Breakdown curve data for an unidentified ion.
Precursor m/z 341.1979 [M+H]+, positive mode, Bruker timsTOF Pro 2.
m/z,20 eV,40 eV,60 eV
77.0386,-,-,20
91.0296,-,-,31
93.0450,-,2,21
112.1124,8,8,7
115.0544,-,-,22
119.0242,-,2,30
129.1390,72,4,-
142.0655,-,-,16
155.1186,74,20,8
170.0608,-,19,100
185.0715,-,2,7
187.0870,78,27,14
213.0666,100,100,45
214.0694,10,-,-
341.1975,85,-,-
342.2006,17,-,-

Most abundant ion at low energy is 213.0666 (C12H9N2O2+); at high energy it is 170.0608 (C11H8NO+).
Q: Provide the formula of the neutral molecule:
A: C19H24N4O2
Q: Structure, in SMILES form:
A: CN(C)C1CC(CNC(=O)Nc2cccc(Oc3ccccc3)n2)C1
